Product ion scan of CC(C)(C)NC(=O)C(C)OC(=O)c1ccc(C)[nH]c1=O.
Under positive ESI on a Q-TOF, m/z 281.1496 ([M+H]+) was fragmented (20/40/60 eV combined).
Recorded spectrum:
80.0498 7 C5H6N+
100.1125 12 C6H14N+
108.0449 10 C6H6NO+
128.1076 7 C7H14NO+
136.0399 100 C7H6NO2+
154.0503 2 C7H8NO3+
207.0765 2 C10H11N2O3+
208.0610 4 C10H10NO4+
225.0878 12 C10H13N2O4+
281.1488 4 C14H21N2O4+
